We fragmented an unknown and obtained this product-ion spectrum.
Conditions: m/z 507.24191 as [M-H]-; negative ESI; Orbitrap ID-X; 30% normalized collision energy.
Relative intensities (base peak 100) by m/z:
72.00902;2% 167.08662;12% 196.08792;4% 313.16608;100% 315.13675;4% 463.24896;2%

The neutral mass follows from [M-H]- as 507.24191 + 1.0073 = 508.2492 Da.
Mass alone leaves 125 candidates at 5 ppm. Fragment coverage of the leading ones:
C21H33FN10O2S -0.2 ppm, 95%
C25H34F2N4O5 -1.1 ppm, 98%
C28H33FN4O4 +1.2 ppm, 98%
C31H32N4O3 +3.4 ppm, 100%
Tie-break: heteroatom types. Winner C31H32N4O3 (+3.4 ppm, RDBE 18); runner-up C25H34F2N4O5 needs more element kinds.
Which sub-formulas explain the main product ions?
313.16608 C17H21N4O2-, loss of C14H10O
196.08792 C12H10N3-, loss of C19H21NO3
167.08662 C13H11-, loss of C18H20N4O3
These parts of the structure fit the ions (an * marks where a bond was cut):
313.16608 *N1Cc2ncn(Cc3ccc(N(C)C)c(C)c3)c2CC1C(=O)O
167.08662 *C(c1ccccc1)c1ccccc1
Final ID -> Cc1cc(Cn2cnc3c2CC(C(=O)O)N(C(=O)C(c2ccccc2)c2ccccc2)C3)ccc1N(C)C | C31H32N4O3
Molecule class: Benzenoids > Benzene and substituted derivatives > Diphenylmethanes
